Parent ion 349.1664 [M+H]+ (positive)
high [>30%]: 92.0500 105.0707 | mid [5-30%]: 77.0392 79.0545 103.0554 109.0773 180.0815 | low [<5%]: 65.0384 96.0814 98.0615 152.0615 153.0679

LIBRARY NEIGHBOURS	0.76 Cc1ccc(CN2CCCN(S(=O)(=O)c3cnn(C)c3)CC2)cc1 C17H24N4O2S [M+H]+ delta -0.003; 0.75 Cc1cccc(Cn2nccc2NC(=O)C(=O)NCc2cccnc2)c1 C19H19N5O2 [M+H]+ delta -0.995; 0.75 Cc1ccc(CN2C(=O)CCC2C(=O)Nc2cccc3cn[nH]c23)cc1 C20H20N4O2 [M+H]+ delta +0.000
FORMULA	C20H20N4O2
PRECURSOR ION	C20H21N4O2+
FRAGMENTS	180.0815 C13H10N+, 109.0773 C6H9N2+, 105.0707 C8H9+, 103.0554 C8H7+, 92.0500 C6H6N+, 79.0545 C6H7+, 77.0392 C6H5+
SMILES	Cc1ccc(Cn2cccc(NC(=O)NCc3ccccn3)c2=O)cc1
NAME	3-{1-[(4-methylphenyl)methyl]-2-oxo-1,2-dihydropyridin-3-yl}-1-[(pyridin-2-yl)methyl]urea
INSTRUMENT	Bruker timsTOF Pro 2
COLLISION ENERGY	60 eV
CCS	178.5
